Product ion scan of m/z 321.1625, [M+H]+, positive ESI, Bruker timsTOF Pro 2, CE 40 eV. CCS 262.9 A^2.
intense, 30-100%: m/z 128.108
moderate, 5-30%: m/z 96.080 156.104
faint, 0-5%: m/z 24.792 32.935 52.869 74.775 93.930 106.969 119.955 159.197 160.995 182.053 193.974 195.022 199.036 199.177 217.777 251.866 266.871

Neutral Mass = 320.1548
Candidate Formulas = C14H22F2N2O4 (+1.4 ppm), C11H23F3N2O5 (-2.1 ppm), C13H20N8S (+6.4 ppm); 36 CHNOPSFCl formulas within 10 ppm
Formula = C14H22F2N2O4
Precursor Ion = C14H23F2N2O4+
Smiles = COC1CCCCN(CC(=O)N2CCOCC(F)(F)C2)C1=O
